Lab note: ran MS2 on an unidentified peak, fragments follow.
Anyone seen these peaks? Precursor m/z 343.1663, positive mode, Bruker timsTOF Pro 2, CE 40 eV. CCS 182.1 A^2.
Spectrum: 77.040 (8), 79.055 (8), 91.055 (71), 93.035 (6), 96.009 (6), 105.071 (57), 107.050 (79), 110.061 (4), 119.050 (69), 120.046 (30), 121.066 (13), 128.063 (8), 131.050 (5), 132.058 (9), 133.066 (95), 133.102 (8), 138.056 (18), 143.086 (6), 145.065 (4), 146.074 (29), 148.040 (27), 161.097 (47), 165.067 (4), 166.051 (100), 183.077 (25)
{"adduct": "[M+H]+", "precursor_ion": "C19H23N2O4+", "formula": "C19H22N2O4", "smiles": "O=C(NCc1ccccc1OC1CCC1)c1ncoc1C1CCCO1"}
